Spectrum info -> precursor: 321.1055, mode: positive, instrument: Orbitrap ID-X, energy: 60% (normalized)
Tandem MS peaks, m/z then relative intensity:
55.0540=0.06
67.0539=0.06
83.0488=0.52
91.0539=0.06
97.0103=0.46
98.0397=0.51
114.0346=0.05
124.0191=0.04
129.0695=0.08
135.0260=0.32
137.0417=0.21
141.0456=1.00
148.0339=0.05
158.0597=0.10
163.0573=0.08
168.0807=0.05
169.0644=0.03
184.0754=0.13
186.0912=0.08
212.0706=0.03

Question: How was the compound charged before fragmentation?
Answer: [M+H]+
Question: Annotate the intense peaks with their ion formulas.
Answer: 141.0456 C6H6FN2O+, 98.0397 C5H5FN+, 83.0488 C5H7O+
Question: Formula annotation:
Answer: C16H17FN2O2S
Question: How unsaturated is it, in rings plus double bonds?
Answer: 9
Question: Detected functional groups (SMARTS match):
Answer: amide; pyridine; thiophene; aryl fluoride
Question: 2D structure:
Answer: O=C(NC(c1cccs1)C1CCOCC1)c1cncc(F)c1
